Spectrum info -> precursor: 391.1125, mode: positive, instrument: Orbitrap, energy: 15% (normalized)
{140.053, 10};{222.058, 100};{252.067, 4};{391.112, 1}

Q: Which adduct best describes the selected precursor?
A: [M+H]+
Q: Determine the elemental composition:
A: C19H19FN2O4S
Q: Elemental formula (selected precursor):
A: C19H20FN2O4S+
Q: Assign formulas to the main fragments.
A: 252.067 C12H11FNO4+, 222.058 C11H12NO2S+, 140.053 C7H10NS+
Q: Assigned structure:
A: C(=O)(O)C(NC(=O)CCC(=O)N1CCc2sccc2C1)c1ccccc1F
